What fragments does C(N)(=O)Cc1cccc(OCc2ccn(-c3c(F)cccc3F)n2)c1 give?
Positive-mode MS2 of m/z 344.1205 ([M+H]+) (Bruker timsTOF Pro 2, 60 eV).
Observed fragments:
m/z,intensity,annotation
120.025,35,
126.032,15,
140.031,98,
148.031,18,
153.039,100,
166.047,29,
173.052,16,
193.058,38,C10H7F2N2+
CCS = 170.6
